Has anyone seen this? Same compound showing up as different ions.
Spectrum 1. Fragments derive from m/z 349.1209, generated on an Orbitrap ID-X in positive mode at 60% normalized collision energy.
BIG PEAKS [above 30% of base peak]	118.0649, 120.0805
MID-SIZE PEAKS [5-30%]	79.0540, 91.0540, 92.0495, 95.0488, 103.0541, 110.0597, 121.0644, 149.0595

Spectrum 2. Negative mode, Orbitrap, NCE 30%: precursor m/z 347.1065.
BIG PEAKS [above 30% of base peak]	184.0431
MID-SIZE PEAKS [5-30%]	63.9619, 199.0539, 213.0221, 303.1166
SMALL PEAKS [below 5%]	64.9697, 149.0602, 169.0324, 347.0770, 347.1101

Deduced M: 348.1136 from 349.1209 as [M+H]+, 348.1138 from 347.1065 as [M-H]-.
{"formula": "C17H20N2O4S", "fragments": "from the [M+H]+ precursor, 149.0595 C9H9O2+, 121.0644 C8H9O+, 120.0805 C8H10N+, 118.0649 C8H8N+, 91.0540 C7H7+", "smiles": "c1(CNS(=O)(=O)c2cc(C(=O)O)cc(C)c2C)ncccc1CC", "name": "3-{[(3-ethylpyridin-2-yl)methyl]sulfamoyl}-4,5-dimethylbenzoic acid"}
